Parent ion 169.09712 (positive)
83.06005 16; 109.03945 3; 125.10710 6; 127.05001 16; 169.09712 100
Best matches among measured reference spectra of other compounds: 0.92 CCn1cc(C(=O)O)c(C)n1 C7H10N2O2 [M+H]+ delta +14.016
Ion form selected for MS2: [M+H]+
Elemental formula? C8H12N2O2
Formula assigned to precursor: C8H13N2O2+
Main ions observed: 127.05001 C5H7N2O2+; 125.10710 C7H13N2+; 83.06005 C4H7N2+
Neutral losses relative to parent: C3H6 (propene) to 127.05001; CO2 (carbon dioxide) to 125.10710
Write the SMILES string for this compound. CC(C)c1c(C(=O)O)cnn1C
Which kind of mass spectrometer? Orbitrap ID-X
Which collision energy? 20% (normalized)
